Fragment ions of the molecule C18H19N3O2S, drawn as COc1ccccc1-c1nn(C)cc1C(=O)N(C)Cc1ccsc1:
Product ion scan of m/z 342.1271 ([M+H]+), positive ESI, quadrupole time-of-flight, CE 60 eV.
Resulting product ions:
strong (>30%): 97.011 200.059
medium (5-30%): 99.007 172.064
weak (<5%): 115.055 117.057 118.065 143.061 144.066 146.060 171.056 199.050 212.082
